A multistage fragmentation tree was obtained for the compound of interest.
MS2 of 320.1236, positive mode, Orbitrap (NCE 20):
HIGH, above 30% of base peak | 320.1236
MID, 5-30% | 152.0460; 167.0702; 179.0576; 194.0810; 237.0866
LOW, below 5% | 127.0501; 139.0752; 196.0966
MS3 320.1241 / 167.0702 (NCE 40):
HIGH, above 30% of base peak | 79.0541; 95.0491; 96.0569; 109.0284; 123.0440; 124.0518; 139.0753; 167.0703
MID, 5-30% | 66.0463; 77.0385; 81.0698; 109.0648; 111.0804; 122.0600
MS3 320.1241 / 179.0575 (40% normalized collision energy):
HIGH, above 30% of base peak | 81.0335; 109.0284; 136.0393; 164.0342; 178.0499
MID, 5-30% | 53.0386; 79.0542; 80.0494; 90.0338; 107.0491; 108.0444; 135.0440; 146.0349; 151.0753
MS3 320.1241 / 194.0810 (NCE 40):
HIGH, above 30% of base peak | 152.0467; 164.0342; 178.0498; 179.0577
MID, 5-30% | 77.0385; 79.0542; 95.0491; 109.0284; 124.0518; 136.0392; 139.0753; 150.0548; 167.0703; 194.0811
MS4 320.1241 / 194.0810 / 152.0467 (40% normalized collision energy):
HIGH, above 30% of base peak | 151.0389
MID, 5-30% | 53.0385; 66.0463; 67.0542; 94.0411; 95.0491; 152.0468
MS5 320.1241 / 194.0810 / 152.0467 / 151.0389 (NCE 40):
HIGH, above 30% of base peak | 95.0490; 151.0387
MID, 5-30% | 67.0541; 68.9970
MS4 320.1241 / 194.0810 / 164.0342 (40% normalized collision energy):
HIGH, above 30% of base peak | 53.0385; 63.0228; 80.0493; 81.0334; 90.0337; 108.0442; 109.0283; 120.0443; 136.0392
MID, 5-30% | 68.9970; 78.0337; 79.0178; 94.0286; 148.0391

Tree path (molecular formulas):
C15H18N3O5+, minus C6H7N3O2 gives C9H11O3+
C15H18N3O5+, minus C6H9N2O2 gives C9H9NO3+
C15H18N3O5+, minus C5H6N2O2 gives C10H12NO3+, minus C2H4N gives C8H8O3+, minus H gives C8H7O3+
C15H18N3O5+, minus C5H6N2O2 gives C10H12NO3+, minus C2H6 gives C8H6NO3+
{"adduct": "[M+H]+", "formula": "C15H17N3O5", "smiles": "COc1cc(OC)c(OC)cc1C=NNC(=O)c1cc(C)on1"}
